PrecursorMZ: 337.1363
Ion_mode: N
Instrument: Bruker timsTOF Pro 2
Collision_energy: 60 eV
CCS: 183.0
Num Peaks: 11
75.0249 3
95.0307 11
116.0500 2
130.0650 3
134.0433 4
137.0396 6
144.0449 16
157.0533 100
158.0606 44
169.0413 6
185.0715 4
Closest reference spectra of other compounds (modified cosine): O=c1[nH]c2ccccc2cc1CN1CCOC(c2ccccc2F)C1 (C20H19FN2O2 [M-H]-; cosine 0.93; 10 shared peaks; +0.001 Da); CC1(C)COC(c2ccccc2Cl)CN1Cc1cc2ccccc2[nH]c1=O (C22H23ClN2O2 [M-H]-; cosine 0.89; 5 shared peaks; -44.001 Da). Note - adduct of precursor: [M-H]-. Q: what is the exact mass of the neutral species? 338.1431. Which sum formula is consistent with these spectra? C20H19FN2O2. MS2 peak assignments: 185.0715 C11H9N2O-; 169.0413 C10H5N2O-; 158.0606 C10H8NO-; 157.0533 C10H7NO-; 144.0449 C9H6NO-; 130.0650 C9H8N-; 95.0307 C6H4F-. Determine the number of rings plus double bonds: 12. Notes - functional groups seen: tertiary amine, benzene ring, pyridine, morpholine, aryl fluoride. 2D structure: O=c1[nH]c2ccccc2cc1CN1CCOC(c2cccc(F)c2)C1.
